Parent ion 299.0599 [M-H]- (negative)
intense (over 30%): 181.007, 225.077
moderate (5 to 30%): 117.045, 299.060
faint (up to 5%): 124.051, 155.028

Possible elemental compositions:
C8H15Cl2FN6O (+1.1 ppm), C11H18F2O3S2 (+2.1 ppm), C14H12N4O2S (-3.1 ppm); 25 CHNOPSFCl formulas within 5 ppm
What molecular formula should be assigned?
C14H12N4O2S
Peak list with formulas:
181.007 C7H5N2O2S-, 117.045 C7H5N2-
Elucidated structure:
Cc1cc(=O)nc(SCC(=O)Nc2ccccc2C#N)[nH]1
Instrument:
Orbitrap ID-X
Energy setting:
15% (normalized)
